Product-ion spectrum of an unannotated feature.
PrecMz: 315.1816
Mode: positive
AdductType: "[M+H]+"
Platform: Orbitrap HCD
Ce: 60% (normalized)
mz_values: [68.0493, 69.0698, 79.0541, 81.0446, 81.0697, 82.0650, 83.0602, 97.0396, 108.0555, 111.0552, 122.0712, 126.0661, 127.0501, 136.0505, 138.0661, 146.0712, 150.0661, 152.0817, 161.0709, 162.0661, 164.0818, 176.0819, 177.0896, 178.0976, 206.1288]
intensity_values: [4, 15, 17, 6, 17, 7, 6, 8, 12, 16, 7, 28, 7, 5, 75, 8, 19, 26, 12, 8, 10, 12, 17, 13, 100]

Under [M+H]+, neutral M equals 315.1816 - 1.0073 = 314.1743 Da.
5 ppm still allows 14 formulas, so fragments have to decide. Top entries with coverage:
C17H22N4O2 +0.2 ppm, 100%
C8H24FN8O2P -0.2 ppm, 45%
C12H23ClN8 +2.9 ppm, 47%
C11H28Cl2N6 -2.9 ppm, 25%
C14H23FN4O3 -3.5 ppm, 91%
Fragment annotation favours C17H22N4O2, with a +0.2 ppm error and RDBE of 9.
Reading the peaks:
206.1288 C11H16N3O+, loss of C6H7NO
177.0896 C9H11N3O+, loss of C8H12NO
152.0817 C7H10N3O+, loss of C10H13NO
150.0661 C7H8N3O+, loss of C10H15NO
138.0661 C6H8N3O+, loss of C11H15NO
126.0661 C5H8N3O+, loss of C12H15NO
81.0697 C6H9+, loss of C11H14N4O2
Compound: 2-methoxy-3-(4-{[(3-methylpyridin-2-yl)oxy]methyl}piperidin-1-yl)pyrazine. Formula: C17H22N4O2. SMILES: COc1nccnc1N1CCC(COc2ncccc2C)CC1.
